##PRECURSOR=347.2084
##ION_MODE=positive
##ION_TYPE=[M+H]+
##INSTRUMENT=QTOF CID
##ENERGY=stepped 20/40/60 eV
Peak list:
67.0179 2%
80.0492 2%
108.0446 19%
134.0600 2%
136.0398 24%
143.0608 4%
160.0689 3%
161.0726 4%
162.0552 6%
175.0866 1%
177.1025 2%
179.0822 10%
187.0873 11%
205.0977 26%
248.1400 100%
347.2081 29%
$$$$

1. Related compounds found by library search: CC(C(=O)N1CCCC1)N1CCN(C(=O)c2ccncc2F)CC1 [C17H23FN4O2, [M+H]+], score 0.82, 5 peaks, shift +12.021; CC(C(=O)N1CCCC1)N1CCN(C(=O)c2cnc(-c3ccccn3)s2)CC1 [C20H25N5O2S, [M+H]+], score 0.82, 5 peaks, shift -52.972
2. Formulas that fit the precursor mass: C18H26N4O3 (+1.8 ppm), C16H31N2O4P (-2.9 ppm), C14H30F3N2O2P (+4.1 ppm), C18H29ClF2N2 (+6.9 ppm); 28 CHNOPSFCl formulas within 10 ppm
3. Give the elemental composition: C18H26N4O3
4. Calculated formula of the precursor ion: C18H27N4O3+
5. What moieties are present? amide; tertiary amine; pyridine; piperazine; pyrrolidine
6. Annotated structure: Cc1cc(C(=O)N2CCN(C(C)C(=O)N3CCCC3)CC2)cc(O)n1
